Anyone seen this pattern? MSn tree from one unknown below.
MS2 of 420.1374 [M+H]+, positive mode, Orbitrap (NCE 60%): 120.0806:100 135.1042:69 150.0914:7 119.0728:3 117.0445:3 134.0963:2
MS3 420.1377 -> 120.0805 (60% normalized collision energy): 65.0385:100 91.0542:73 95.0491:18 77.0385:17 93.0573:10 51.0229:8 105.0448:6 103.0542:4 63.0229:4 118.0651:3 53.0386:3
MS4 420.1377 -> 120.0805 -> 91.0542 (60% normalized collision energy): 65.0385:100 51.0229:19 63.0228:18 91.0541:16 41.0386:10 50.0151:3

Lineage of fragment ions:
C23H22N3O3S+ -(C15H12N2O3S)-> C8H10N+ -(CH3N)-> C7H7+
1. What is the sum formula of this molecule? C23H21N3O3S
2. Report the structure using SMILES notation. CCc1ccccc1N(C)S(=O)(=O)c1ccccc1-c1nc(-c2ccccc2)no1
3. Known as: N-(2-ETHYLPHENYL)-N-METHYL-2-(3-PHENYL-1,2,4-OXADIAZOL-5-YL)BENZENE-1-SULFONAMIDE
